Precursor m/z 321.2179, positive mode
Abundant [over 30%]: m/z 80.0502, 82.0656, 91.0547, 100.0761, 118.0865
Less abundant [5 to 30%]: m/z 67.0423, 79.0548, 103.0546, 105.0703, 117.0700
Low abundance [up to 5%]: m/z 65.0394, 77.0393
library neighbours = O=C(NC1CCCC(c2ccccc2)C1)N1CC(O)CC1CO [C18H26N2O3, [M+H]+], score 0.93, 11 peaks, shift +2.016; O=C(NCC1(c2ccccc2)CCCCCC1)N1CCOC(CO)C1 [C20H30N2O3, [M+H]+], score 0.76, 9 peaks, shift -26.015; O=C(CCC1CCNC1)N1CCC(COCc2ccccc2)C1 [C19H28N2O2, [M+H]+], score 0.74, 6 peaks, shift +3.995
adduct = [M+H]+
formula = C18H28N2O3
fragments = 118.0865 C5H12NO2+, 105.0703 C8H9+, 100.0761 C5H10NO+, 91.0547 C7H7+, 82.0656 C5H8N+, 80.0502 C5H6N+, 79.0548 C6H7+, 67.0423 C4H5N+
smiles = CC(C)C(CNC(=O)N1CC(O)CC1CO)Cc1ccccc1
name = (2S,4S)-N-(2-benzyl-3-methylbutyl)-4-hydroxy-2-(hydroxymethyl)pyrrolidine-1-carboxamide
instrument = Bruker timsTOF Pro 2
collision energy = 60 eV
ccs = 177.4
